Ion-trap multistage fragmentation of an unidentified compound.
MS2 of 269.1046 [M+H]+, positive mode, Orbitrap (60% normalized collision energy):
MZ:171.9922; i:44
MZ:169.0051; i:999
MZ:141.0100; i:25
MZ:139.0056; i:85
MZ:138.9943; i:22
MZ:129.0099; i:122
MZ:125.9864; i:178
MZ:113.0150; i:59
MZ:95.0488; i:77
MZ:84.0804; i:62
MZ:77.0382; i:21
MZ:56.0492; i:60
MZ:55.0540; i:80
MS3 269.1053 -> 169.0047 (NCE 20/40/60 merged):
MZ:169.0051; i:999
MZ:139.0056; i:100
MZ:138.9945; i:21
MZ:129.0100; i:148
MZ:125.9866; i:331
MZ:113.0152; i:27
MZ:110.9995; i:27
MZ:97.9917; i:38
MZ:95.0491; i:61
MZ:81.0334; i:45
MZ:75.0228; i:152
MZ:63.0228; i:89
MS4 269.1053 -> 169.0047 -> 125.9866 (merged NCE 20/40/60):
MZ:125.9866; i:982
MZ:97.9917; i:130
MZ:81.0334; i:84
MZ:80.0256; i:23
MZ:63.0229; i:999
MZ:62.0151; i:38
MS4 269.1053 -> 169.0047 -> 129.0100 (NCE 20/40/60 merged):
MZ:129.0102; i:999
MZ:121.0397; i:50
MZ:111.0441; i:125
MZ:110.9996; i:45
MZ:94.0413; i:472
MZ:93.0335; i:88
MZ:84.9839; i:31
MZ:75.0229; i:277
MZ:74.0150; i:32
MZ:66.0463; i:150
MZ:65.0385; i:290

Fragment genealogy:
C13H18ClN2O2+ -(C5H12N2)-> C8H6ClO2+ -(C2H3O)-> C6H3ClO+
C13H18ClN2O2+ -(C5H12N2)-> C8H6ClO2+ -(C2O)-> C6H6ClO+
- What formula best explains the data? C13H17ClN2O2
- Give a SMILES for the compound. c1(OC)cc(Cl)ccc1C(=O)NC1CCNCC1
